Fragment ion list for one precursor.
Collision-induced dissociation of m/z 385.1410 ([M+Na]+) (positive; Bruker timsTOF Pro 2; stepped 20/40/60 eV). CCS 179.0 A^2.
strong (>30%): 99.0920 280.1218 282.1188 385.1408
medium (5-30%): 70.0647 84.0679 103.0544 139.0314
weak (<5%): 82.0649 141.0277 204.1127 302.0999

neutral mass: 362.1510
formula: C18H23ClN4O2
rdbe: 9
smiles: c1(Cl)cccc(C(C)NC(=O)N2CCN(Cc3cc(C)on3)CC2)c1
